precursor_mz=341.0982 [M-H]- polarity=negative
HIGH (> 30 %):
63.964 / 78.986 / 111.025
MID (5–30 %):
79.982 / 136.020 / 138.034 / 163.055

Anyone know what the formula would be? C15H19FN2O4S. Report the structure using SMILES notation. O=C(NC1CCS(=O)(=O)C1)NC1CCCOc2ccc(F)cc21. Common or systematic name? 3-(1,1-dioxo-1lambda6-thiolan-3-yl)-1-(7-fluoro-2,3,4,5-tetrahydro-1-benzoxepin-5-yl)urea. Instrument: Bruker timsTOF Pro 2. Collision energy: 60 eV. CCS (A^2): 180.6.
